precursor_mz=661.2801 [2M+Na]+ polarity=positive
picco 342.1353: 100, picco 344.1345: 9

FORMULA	C17H22ClN3O
RDBE	8
INSTRUMENT	Bruker timsTOF Pro 2
COLLISION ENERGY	40 eV
CCS	244.6
